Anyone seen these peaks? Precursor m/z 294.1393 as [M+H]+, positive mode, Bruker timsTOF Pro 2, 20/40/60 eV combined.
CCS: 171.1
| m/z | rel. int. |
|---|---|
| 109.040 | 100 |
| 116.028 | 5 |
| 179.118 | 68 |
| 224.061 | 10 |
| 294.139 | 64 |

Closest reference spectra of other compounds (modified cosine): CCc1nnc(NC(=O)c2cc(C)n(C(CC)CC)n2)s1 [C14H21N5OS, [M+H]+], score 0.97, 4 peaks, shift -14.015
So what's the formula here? C13H19N5OS
Which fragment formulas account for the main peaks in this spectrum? 224.061 C8H10N5OS+, 179.118 C10H15N2O+, 116.028 C3H6N3S+, 109.040 C5H5N2O+
Anyone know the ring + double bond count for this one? 7
What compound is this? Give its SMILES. CCC(CC)n1nc(C(=O)Nc2nnc(C)s2)cc1C
What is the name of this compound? 5-methyl-N-(5-methyl-1,3,4-thiadiazol-2-yl)-1-(pentan-3-yl)-1H-pyrazole-3-carboxamide
